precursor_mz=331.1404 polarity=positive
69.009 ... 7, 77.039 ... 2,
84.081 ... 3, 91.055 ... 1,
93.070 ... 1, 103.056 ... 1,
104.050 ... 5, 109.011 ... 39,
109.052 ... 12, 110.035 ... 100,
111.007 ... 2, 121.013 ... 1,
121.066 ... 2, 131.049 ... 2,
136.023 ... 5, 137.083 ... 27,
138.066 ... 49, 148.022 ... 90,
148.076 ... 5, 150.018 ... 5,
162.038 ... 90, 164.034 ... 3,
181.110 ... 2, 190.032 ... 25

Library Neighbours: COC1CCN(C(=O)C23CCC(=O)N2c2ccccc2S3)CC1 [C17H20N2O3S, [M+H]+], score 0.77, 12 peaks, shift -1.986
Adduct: [M+H]+
Neutral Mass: 330.1328
Candidate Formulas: C16H18N4O4 (+1.0 ppm), C14H26ClF2O2P (+1.3 ppm), C8H23ClN8O2S (-6.7 ppm); 56 CHNOPSFCl formulas within 10 ppm
Formula: C16H18N4O4
Precursor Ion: C16H19N4O4+
Smiles: CCn1nc(C)c(C(=O)N2CCOc3ccccc3C2C(=O)O)n1
Instrument: Bruker timsTOF Pro 2
Collision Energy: 60 eV
Ccs: 173.9
